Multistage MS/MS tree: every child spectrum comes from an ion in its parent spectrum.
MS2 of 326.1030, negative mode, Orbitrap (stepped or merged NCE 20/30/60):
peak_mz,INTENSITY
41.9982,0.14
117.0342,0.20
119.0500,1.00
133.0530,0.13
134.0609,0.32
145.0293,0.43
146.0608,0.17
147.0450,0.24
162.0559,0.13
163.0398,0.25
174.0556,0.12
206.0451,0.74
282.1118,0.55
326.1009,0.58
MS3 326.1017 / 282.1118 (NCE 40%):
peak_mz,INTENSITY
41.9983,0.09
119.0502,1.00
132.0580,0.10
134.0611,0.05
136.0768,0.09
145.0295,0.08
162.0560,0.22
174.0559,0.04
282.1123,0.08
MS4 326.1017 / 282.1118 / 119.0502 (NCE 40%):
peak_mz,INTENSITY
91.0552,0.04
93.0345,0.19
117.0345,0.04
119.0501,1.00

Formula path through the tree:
C18H16NO5-, minus CO2 gives C17H16NO3-, minus C9H9NO2 gives C8H7O-
Adduct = [M-H]-
Formula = C18H17NO5
Smiles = O=C(C=Cc1ccc(O)cc1)NC(Cc1ccc(O)cc1)C(=O)O
Name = (2S)-3-(4-hydroxyphenyl)-2-[3-(4-hydroxyphenyl)prop-2-enamido]propanoic acid
Reported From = Theobroma cacao, Allium atroviolaceum
